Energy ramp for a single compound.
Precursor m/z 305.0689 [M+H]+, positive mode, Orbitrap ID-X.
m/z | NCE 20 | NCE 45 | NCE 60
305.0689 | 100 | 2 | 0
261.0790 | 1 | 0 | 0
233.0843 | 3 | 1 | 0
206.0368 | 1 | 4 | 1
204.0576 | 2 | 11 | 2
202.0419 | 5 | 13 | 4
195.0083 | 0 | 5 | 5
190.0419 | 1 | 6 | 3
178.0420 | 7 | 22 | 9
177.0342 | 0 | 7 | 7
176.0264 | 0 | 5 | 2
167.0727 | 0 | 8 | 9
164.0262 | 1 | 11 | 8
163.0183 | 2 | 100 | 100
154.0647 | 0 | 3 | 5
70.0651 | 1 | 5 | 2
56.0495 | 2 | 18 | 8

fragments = 164.0262 C9H7ClN+, 56.0495 C3H6N+
formula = C15H13ClN2O3
smiles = O=C(O)CN(C(=O)c1ccnc2cc(Cl)ccc12)C1CC1
